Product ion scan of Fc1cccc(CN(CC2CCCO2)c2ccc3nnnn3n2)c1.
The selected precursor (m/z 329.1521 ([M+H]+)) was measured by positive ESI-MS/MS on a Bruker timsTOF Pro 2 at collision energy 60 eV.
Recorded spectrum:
83.030	235
107.061	31
109.046	999
149.058	64
Collision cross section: 179.6
